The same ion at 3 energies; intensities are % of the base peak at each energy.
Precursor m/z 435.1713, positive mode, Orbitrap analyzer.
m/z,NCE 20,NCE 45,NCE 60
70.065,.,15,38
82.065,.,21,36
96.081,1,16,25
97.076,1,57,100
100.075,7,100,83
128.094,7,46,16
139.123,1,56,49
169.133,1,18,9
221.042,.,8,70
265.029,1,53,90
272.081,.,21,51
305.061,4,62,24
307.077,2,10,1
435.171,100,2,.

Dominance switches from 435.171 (C23H26F3N2OS+) to 97.076 (C5H9N2+) across the collision energy range.
Question: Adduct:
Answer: [M+H]+
Question: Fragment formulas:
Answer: 307.077 C17H14F3S+; 305.061 C17H12F3S+; 272.081 C17H11F3+; 265.029 C14H8F3S+; 221.042 C15H9S+; 169.133 C9H17N2O+; 139.123 C8H15N2+; 128.094 C6H12N2O+
Question: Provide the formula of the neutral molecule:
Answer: C23H25F3N2OS
Question: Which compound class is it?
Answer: Organoheterocyclic compounds > Benzothiopyrans > 1-benzothiopyrans
Question: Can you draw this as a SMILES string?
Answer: OCCN1CCN(CCC=C2c3ccccc3Sc3ccc(C(F)(F)F)cc32)CC1
Question: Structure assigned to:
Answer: Flupenthixol
